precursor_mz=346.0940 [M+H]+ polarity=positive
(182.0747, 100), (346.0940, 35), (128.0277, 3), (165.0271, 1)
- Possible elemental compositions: C11H17ClN7O2P (-0.8 ppm), C13H14F3N5OS (-1.1 ppm), C17H19Cl2F2N (+1.3 ppm), C10H12F5N5O3 (+2.0 ppm), C9H17ClF5N3O3 (-3.3 ppm); 41 CHNOPSFCl formulas within 5 ppm
- Identify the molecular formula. C13H14F3N5OS
- Write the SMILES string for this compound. Cc1nsc(N2CCC(Oc3nccc(C(F)(F)F)n3)CC2)n1
- Instrument: Orbitrap ID-X
- Collision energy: NCE 15%
